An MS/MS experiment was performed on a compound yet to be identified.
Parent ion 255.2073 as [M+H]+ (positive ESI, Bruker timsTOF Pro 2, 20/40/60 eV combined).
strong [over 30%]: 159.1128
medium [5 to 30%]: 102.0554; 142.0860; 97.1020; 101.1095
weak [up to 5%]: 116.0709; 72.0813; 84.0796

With [M+H]+ as the ion type, we get M = 255.2073 - 1.0073 = 254.2000.
Formula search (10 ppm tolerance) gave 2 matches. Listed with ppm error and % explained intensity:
C14H26N2O2 +2.3 ppm, 94%
C7H23FN8O +8.4 ppm, 8%
The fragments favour C14H26N2O2 (+2.3 ppm; RDBE 3).
Fragment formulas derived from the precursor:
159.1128 C7H15N2O2+, loss of C7H12
142.0860 C7H12NO2+, loss of C7H15N
102.0554 C4H8NO2+, loss of C10H19N
101.1095 C5H13N2+, loss of C9H14O2
97.1020 C7H13+, loss of C7H14N2O2
Bond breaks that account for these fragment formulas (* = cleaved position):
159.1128 *OCC(=O)N1CCNC(C)C1
101.1095 *N1CCNC(C)C1
97.1020 *C1CCCCC1C
Assigned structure CC1CN(C(=O)COC2CCCCC2C)CCN1; molecular formula C14H26N2O2.
